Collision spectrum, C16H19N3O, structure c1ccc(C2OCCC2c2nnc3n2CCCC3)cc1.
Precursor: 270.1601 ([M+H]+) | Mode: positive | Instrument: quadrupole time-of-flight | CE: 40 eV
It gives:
#m/z RA Ion
91.055 6.0 C7H7+
122.072 25.8 C6H8N3+
123.080 17.6 C8H11O+
124.087 2.9 C6H10N3+
136.088 6.9 C7H10N3+
149.096 3.3 C10H13O+
150.104 6.7 C8H12N3+
164.119 100.0 C9H14N3+
210.103 2.2 C13H12N3+
224.118 2.4 C14H14N3+
238.134 2.9 C15H16N3+
240.150 13.7 C15H18N3+
252.150 4.9 C16H18N3+
270.162 22.9 C16H20N3O+
